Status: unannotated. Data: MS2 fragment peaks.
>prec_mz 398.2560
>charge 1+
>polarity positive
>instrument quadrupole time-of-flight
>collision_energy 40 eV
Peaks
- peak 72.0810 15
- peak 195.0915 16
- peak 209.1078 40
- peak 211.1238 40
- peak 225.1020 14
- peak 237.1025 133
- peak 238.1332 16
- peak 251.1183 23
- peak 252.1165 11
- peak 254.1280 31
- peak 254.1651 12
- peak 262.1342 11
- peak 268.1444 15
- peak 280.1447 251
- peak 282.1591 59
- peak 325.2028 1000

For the [M+H]+ case the neutral comes to 398.2560 - 1.0073 = 397.2487 Da.
The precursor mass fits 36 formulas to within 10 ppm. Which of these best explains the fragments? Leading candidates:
C13H33FN9O2P +2.1 ppm, 91%
C22H31N5O2 +2.4 ppm, 99%
C14H35N7O4S +4.0 ppm, 93%
C17H32ClN9 +4.5 ppm, 87%
C15H36FN7S2 +7.4 ppm, 91%
Consensus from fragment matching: C22H31N5O2 (+2.4 ppm error, RDBE 10).
Consistent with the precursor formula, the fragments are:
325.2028 C19H25N4O+, loss of C3H7NO
282.1591 C17H20N3O+, loss of C5H12N2O
280.1447 C17H18N3O+, loss of C5H14N2O
237.1025 C15H13N2O+, loss of C7H19N3O
209.1078 C14H13N2+, loss of C8H19N3O2
Formula C22H31N5O2 - structure CCNC(=O)c1cn(-c2ccccc2)nc1C1CCCN(C(C)C(=O)N(C)C)C1.
